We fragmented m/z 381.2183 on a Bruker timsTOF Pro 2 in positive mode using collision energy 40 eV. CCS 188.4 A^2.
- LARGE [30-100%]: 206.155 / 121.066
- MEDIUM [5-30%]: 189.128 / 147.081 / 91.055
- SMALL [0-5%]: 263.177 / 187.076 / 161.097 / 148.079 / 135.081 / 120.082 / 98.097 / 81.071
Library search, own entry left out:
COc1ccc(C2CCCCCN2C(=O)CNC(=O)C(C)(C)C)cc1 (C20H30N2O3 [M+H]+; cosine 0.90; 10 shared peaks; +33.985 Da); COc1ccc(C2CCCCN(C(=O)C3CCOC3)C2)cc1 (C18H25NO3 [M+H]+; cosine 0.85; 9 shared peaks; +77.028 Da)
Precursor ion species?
[M+H]+
Neutral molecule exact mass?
380.2100
Candidate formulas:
C23H28N2O3 (+2.7 ppm), C23H28F4 (-4.4 ppm), C12H28N8O6 (-5.7 ppm), C16H25FN8O2 (+6.8 ppm); 51 CHNOPSFCl formulas within 10 ppm
Top-ranked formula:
C23H28N2O3
Fragment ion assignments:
206.155 C13H20NO+; 189.128 C13H17O+; 147.081 C10H11O+; 121.066 C8H9O+; 91.055 C7H7+
Which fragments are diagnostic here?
91.055 = benzyl/tropylium
Resolved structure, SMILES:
COc1ccc(C2CCCCCN2C(=O)CNC(=O)Cc2ccccc2)cc1
